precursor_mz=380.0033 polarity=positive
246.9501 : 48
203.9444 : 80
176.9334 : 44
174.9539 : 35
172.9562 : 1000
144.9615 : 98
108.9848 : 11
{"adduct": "[M+H]+", "formula": "C16H11Cl2N3O2S", "fragments": "172.9562 C7H3Cl2O+", "smiles": "COc1cccc(-c2nsc(NC(=O)c3cc(Cl)ccc3Cl)n2)c1", "instrument": "Bruker timsTOF Pro 2", "collision_energy": "40 eV", "ccs": "186.6"}
